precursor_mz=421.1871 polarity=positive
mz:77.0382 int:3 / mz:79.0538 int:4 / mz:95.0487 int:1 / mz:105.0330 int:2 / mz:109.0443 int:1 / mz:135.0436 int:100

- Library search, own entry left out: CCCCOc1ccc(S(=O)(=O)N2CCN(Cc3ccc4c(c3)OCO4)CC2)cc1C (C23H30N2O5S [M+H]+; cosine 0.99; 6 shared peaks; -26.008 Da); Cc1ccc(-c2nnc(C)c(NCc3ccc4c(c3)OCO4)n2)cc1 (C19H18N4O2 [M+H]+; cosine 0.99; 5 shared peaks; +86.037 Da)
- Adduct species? [M+H]+
- Neutral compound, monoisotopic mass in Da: 420.1798
- Formula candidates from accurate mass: C22H32Cl2F2O (0.0 ppm), C23H24N4O4 (+0.2 ppm), C20H31ClF2N2OS (-3.7 ppm); 76 CHNOPSFCl formulas within 5 ppm
- Suggest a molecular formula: C23H24N4O4
- Assign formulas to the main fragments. 135.0436 C8H7O2+; 79.0538 C6H7+; 77.0382 C6H5+
- Functional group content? ester; tertiary amine; benzene ring; piperazine; pyrimidine
- Proposed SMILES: CCOC(=O)c1nc(N2CCN(Cc3ccc4c(c3)OCO4)CC2)c2ccccc2n1
- Compound: ETHYL 4-{4-[(2H-1,3-BENZODIOXOL-5-YL)METHYL]PIPERAZIN-1-YL}QUINAZOLINE-2-CARBOXYLATE
- Instrument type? Orbitrap ID-X
- Energy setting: NCE 60
